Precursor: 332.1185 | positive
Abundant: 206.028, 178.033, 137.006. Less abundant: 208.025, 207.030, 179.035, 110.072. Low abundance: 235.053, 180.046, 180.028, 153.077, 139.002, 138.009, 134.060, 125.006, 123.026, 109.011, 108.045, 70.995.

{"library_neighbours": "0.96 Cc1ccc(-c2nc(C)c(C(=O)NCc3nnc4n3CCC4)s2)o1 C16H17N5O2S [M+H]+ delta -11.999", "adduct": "[M+H]+", "candidate_formulas": "C12H18FN5O3S (-0.6 ppm), C15H17N5O2S (+2.8 ppm), C22H18ClN (-4.7 ppm), C17H18ClN3O2 (+7.5 ppm), C14H22Cl2F3N (+9.3 ppm); 59 CHNOPSFCl formulas within 10 ppm", "formula": "C15H17N5O2S", "fragments": "206.028 C10H8NO2S+; 178.033 C9H8NOS+; 110.072 C5H8N3+", "smiles": "CCn1cnnc1CNC(=O)c1sc(-c2ccc(C)o2)nc1C", "name": "N-[(4-ethyl-4H-1,2,4-triazol-3-yl)methyl]-4-methyl-2-(5-methylfuran-2-yl)-1,3-thiazole-5-carboxamide", "instrument": "Bruker timsTOF Pro 2", "collision_energy": "40 eV", "ccs": "185.0"}
